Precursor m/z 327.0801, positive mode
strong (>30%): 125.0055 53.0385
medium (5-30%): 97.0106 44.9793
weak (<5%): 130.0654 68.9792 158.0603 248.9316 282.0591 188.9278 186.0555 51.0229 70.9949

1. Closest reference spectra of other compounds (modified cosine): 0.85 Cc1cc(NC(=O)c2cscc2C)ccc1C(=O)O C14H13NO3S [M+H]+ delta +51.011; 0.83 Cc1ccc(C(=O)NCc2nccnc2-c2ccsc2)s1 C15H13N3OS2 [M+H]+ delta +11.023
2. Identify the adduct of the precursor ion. [M+H-H2O]+
3. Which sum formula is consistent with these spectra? C17H16N2O4S
4. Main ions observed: 125.0055 C6H5OS+; 97.0106 C5H5S+
5. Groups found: amide; lactam; ketone; alcohol; benzene ring; thiophene
6. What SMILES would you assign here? Cc1ccc(C(=O)CC2(O)C(=O)N(CC(N)=O)c3ccccc32)s1
7. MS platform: Orbitrap ID-X, MSn scans merged into one pseudo-MS2
8. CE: NCE 15/20/40/60 merged
